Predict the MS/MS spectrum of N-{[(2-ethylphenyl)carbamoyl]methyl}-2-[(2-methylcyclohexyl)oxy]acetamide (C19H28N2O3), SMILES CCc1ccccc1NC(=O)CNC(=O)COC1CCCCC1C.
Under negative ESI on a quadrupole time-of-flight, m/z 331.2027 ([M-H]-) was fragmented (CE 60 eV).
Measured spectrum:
96.007: 0.03 = C4H2NO2-
109.066: 0.20 = C7H9O-
111.081: 0.16 = C7H11O-
120.082: 1.00 = C8H10N-
130.067: 0.18 = C9H8N-
159.093: 0.16 = C10H11N2-
160.077: 0.07 = C10H10NO-
177.104: 0.49 = C10H13N2O-
